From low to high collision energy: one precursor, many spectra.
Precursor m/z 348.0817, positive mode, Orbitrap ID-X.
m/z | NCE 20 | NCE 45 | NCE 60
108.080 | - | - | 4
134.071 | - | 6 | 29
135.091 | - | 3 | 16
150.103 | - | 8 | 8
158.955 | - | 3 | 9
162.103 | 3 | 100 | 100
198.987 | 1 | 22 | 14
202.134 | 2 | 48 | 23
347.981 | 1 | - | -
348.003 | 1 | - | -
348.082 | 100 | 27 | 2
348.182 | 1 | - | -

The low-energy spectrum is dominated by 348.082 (C15H19BrN5+), the high-energy spectrum by 162.103 (C9H12N3+).
adduct: [M+H]+
fragments: 202.134 C12H16N3+; 198.987 C7H8BrN2+; 162.103 C9H12N3+; 135.091 C8H11N2+; 134.071 C7H8N3+
formula: C15H18BrN5
smiles: Brc1cnn(CC2CN(c3ncnc4c3CCCC4)C2)c1
